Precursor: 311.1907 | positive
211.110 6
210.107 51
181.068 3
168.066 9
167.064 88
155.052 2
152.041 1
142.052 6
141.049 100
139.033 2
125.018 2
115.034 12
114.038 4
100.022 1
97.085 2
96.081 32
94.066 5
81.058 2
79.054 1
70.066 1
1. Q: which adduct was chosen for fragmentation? [M+H]+
2. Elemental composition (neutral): C15H26N4OS
3. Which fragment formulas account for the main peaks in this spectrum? 210.107 C10H16N3S+; 167.064 C8H11N2S+; 141.049 C6H9N2S+
4. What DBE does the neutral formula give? 5
5. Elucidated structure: CCN(CC)C(=O)C(C)N1CCN(c2nc(C)cs2)CC1
6. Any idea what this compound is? N,N-diethyl-2-[4-(4-methyl-1,3-thiazol-2-yl)piperazin-1-yl]propanamide
7. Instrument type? Bruker timsTOF Pro 2
8. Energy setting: 40 eV
9. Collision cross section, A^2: 176.6
